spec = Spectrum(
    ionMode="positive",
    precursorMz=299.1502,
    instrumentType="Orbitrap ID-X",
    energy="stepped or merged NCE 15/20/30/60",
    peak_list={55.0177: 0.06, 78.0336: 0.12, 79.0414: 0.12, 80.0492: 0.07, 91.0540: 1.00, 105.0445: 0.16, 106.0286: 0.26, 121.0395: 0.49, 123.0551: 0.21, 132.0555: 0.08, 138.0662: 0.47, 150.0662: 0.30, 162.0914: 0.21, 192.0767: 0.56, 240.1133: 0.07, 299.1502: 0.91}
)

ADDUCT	[M+H]+
NEUTRAL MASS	298.1430
FRAGMENTS	192.0767 C9H10N3O2+; 162.0914 C10H12NO+; 150.0662 C7H8N3O+; 138.0662 C6H8N3O+; 123.0551 C6H7N2O+; 121.0395 C6H5N2O+; 106.0286 C6H4NO+; 91.0540 C7H7+
FORMULA	C16H18N4O2
RDBE	10
NAME	Nialamide
SMILES	O=C(CCNNC(=O)c1ccncc1)NCc1ccccc1
